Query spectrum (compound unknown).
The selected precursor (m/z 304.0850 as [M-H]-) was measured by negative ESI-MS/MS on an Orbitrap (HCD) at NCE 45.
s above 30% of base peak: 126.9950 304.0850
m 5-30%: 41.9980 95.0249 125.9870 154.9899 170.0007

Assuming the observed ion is [M-H]-, M is 304.0850 + 1.0073 = 305.0923 Da.
5 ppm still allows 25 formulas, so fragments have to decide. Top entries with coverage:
C13H12FN5O3 -0.5 ppm, 90%
C14H16N3O3P -2.1 ppm, 100%
C8H13ClFN9O +2.3 ppm, 100%
C15H16ClN3O2 -2.7 ppm, 100%
C14H16N3O3P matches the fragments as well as C15H16ClN3O2; still, the formula is C15H16ClN3O2 (-2.7 ppm, RDBE 9).
Annotated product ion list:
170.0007 C7H5ClNO2-, loss of C8H10N2
154.9899 C7H4ClO2-, loss of C8H11N3
126.9950 C6H4ClO-, loss of C9H11N3O
41.9980 CNO-, loss of C14H15ClN2O; cyanate
Compound: Cn1ncc2c1CCCN(C(=O)c1ccc(Cl)cc1O)C2; Formula: C15H16ClN3O2
